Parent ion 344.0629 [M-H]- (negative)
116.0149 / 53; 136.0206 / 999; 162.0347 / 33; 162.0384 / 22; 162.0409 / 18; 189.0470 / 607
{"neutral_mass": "345.0696", "formula": "C15H12FN5O2S", "fragments": "189.0470 C10H6FN2O-", "smiles": "c1cc(F)ccc1-n1nc(C(=O)Nc2nnc(CC)s2)ccc1=O", "instrument": "Bruker timsTOF Pro 2", "collision_energy": "60 eV", "ccs": "183.1"}
